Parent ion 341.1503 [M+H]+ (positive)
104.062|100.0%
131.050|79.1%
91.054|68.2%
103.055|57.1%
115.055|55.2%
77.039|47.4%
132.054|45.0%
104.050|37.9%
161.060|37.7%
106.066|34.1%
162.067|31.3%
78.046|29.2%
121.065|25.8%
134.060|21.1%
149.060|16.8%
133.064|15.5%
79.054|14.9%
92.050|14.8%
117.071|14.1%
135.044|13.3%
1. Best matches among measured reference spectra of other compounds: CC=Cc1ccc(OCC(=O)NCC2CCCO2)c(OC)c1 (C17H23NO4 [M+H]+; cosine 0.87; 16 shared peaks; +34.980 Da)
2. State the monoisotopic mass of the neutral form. 340.1423
3. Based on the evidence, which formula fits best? C19H20N2O4
4. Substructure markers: 91.054 = benzyl/tropylium; 77.039 = phenyl
5. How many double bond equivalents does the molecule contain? 11
6. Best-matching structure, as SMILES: C=CCc1ccc(OCC(=O)Nc2cccc(C(N)=O)c2)c(OC)c1
7. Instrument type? Bruker timsTOF Pro 2
8. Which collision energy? 60 eV
9. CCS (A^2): 190.1
